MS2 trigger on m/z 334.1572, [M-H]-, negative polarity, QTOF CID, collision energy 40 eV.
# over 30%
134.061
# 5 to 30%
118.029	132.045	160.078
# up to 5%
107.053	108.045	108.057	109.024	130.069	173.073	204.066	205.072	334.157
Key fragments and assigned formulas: 173.073 C10H9N2O-, 160.078 C10H10NO-, 134.061 C8H8NO-, 132.045 C8H6NO-, 118.029 C7H4NO-
Assignment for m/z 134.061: C8H8NO-
Provide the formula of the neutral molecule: C20H21N3O2
Anyone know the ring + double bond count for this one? 12
Substructures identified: amide, phenol, aniline nitrogen, benzene ring, indole, piperazine
Structural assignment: Cn1cc(C(=O)N2CCN(c3ccccc3O)CC2)c2ccccc21
